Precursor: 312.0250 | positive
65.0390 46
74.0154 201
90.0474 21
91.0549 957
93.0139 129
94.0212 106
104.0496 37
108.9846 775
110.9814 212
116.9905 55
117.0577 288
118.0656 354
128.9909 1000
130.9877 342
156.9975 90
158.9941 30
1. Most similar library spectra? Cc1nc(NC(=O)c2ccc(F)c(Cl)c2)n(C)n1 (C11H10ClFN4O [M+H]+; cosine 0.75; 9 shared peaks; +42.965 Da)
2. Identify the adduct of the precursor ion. [M+H-NH3]+
3. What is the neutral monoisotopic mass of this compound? 328.0449
4. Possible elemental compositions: C14H14ClFN2O2S (-1.8 ppm), C12H13ClF4N2S (+5.7 ppm), C18H14ClO2P (+6.9 ppm), C11H18Cl2N2O3S (+8.4 ppm), C20H9FN2S (-8.5 ppm); 105 CHNOPSFCl formulas within 10 ppm
5. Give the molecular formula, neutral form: C14H14ClFN2O2S
6. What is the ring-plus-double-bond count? 8
7. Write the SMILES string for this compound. NC(CNS(=O)(=O)c1cc(F)ccc1Cl)c1ccccc1
8. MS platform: Bruker timsTOF Pro 2
9. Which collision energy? 60 eV
10. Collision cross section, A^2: 160.2
